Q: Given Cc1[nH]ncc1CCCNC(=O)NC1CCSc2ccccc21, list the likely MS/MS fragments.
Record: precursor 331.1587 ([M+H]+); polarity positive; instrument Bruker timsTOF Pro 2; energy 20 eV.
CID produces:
high [> 30 %]: 149.0426 [C9H9S+],166.0981 [C8H12N3O+],183.1247 [C8H15N4O+] | mid [5–30 %]: 151.0391 | low [≤ 5 %]: 116.0624 [C9H8+],331.1588 [C17H23N4OS+]
